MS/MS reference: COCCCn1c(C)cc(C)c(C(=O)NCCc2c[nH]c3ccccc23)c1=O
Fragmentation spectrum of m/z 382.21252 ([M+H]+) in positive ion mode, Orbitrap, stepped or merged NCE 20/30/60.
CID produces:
222.11271=100
150.05516=14
168.06583=13
164.07082=13
382.21306=12
190.08652=9
45.03360=7
144.08093=7
162.05523=7
73.06481=7
71.04915=6
180.06592=4
135.04426=3
94.06524=3
192.10223=2
